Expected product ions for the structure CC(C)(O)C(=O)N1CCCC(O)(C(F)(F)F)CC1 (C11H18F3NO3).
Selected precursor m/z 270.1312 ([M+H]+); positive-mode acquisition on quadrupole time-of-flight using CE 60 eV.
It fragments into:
strong (>30%): 91.0366 [C4H5F2+] 94.0665 95.0739 [C6H9N+] 97.0456 109.0455 [C4H7F2O+] 115.0357 [C6H5F2+] 124.0576 127.0360 [C4H6F3O+] 164.0691 [C7H9F3N+] 182.0796 [C7H11F3NO+] 224.1274 [C10H17F3NO+]
medium (5-30%): 77.0399 79.0550 80.0505 95.0302 [C3H5F2O+] 144.0628
Collision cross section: 152.2
